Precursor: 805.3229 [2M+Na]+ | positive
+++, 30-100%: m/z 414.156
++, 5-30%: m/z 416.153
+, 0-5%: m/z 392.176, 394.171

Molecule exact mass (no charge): 391.1663. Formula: C20H26ClN3O3. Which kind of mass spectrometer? Bruker timsTOF Pro 2. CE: 20 eV. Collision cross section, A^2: 263.6.
